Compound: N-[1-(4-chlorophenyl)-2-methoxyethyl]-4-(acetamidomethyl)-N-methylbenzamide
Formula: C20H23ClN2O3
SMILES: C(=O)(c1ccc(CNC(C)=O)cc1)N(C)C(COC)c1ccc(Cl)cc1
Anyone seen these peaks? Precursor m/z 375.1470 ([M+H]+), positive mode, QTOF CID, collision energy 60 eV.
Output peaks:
* 77.039 -> 68 = C6H5+,
* 79.055 -> 57 = C6H7+,
* 89.039 -> 127 = C7H5+,
* 91.055 -> 280 = C7H7+,
* 101.039 -> 284 = C8H5+,
* 102.047 -> 418 = C8H6+,
* 103.055 -> 183 = C8H7+,
* 105.071 -> 106 = C8H9+,
* 106.066 -> 177 = C7H8N+,
* 115.055 -> 62 = C9H7+,
* 116.062 -> 53 = C9H8+,
* 118.042 -> 74,
* 119.050 -> 101 = C8H7O+,
* 120.082 -> 999 = C8H10N+,
* 134.061 -> 148 = C8H8NO+,
* 134.074 -> 355,
* 137.016 -> 492 = C8H6Cl+,
* 139.032 -> 68 = C8H8Cl+,
* 148.076 -> 137 = C9H10NO+,
* 176.071 -> 71 = C10H10NO2+
CCS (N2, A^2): 195.6
